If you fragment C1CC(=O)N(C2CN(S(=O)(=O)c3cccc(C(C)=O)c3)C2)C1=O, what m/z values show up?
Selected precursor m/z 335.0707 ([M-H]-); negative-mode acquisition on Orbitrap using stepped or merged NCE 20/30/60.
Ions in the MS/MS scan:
above 30% of base peak: m/z 335.069 [C15H15N2O5S-], 82.029 [C4H4NO-], 96.008 [C4H2NO2-], 183.011 [C8H7O3S-], 119.049 [C8H7O-]
5-30%: m/z 124.039 [C6H6NO2-], 198.022 [C8H8NO3S-]
